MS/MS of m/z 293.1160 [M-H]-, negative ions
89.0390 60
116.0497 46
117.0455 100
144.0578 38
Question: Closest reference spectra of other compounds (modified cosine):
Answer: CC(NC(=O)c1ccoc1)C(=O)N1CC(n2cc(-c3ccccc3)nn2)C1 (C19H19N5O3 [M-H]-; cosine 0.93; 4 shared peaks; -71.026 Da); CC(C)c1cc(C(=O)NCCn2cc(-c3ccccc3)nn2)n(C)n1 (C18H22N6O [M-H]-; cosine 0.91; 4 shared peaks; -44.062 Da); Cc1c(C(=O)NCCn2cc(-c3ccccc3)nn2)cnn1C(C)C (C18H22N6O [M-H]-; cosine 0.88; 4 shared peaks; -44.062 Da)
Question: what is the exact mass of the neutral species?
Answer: 294.1229
Question: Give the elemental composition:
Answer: C15H14N6O
Question: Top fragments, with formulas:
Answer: 144.0578 C8H6N3-
Question: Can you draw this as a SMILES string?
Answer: O=C(c1cc[nH]n1)N1CC(n2cc(-c3ccccc3)nn2)C1
Question: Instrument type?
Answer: Bruker timsTOF Pro 2
Question: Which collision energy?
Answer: 60 eV
Question: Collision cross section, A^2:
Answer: 180.4
